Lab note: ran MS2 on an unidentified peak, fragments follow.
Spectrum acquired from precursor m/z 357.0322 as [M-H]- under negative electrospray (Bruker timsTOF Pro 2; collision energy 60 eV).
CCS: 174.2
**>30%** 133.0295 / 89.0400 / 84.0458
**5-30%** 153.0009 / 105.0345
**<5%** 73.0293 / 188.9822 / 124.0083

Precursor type [M-H]-; M(neutral) = 357.0322 + 1.0073 = 358.0395 Da.
Only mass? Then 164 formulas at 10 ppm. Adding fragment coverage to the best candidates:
C9H12F2N4O7S 0.0 ppm, 100%
C13H7FN8O2S -0.5 ppm, 100%
C14H15ClN2O5S +1.3 ppm, 100%
C12H8F6N2O4 +1.8 ppm, 100%
C17H8F2N2O5 -1.8 ppm, 100%
The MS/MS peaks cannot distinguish C14H15ClN2O5S from C12H8F6N2O4. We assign C14H15ClN2O5S (+1.3 ppm error, RDBE 8).
Main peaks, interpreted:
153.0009 C7H5O2S-, loss of C7H9ClN2O3
133.0295 C8H5O2-, loss of C6H9ClN2O3S
105.0345 C7H5O-, loss of C7H9ClN2O4S
89.0400 C7H5-, loss of C7H9ClN2O5S
84.0458 C4H6NO-, loss of C10H8ClNO4S
Which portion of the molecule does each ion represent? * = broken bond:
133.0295 *c1cc(*)c(C)c(C(=O)O)c1
84.0458 *c1onc(C)c1*
Pretty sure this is CCc1onc(C)c1NS(=O)(=O)c1cc(Cl)cc(C(=O)O)c1C - formula checks out as C14H15ClN2O5S.
